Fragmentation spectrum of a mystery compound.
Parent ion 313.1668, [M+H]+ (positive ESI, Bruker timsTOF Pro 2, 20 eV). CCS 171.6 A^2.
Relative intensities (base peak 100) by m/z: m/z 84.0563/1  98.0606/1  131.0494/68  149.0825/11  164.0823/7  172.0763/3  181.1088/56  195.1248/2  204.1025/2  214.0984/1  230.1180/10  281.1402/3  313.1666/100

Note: [M+H]+ assumed; M = 313.1668 - 1.0073 = 312.1595 Da.
31 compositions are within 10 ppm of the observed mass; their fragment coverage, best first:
C17H20N4O2 +2.9 ppm, 100%
C10H17FN10O +7.8 ppm, 100%
C10H20N10S +0.7 ppm, 98%
Tied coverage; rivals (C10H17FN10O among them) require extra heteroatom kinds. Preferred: C17H20N4O2, +2.9 ppm, RDBE 10.
Peak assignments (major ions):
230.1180 C14H16NO2+, loss of C3H5N3
181.1088 C8H13N4O+, loss of C9H8O
172.0763 C11H10NO+, loss of C6H11N3O
164.0823 C8H10N3O+, loss of C9H11NO
149.0825 C7H9N4+, loss of C10H12O2
131.0494 C9H7O+, loss of C8H14N4O
Which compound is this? 5-[(2S,4R)-1-[(1-benzofuran-3-yl)methyl]-4-methoxypyrrolidin-2-yl]-3-methyl-1H-1,2,4-triazole, C17H20N4O2, SMILES o1cc(CN2CC(OC)CC2c2nc(C)n[nH]2)c2ccccc12.
Stereochemistry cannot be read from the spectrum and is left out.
